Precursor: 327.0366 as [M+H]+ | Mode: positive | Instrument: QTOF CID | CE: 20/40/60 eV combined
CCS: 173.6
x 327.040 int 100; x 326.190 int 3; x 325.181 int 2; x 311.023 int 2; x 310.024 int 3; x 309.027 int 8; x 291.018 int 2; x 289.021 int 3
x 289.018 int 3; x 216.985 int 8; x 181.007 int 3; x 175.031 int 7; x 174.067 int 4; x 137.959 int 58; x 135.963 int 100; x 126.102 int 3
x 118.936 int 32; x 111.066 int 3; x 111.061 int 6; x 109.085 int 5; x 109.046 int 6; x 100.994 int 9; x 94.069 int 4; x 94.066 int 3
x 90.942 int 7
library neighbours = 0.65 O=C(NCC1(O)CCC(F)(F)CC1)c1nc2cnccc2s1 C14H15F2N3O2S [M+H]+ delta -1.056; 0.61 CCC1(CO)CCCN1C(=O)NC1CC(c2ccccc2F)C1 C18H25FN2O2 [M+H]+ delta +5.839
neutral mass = 326.0303
formula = C11H13ClF2N2O3S
fragments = 309.027 C11H12ClF2N2O2S+, 118.936 C3ClOS+, 111.061 C7H8F+, 109.085 C5H11F2+, 109.046 C4H7F2O+
smiles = O=C(NCC1(O)CCC(F)(F)CC1)c1snc(O)c1Cl
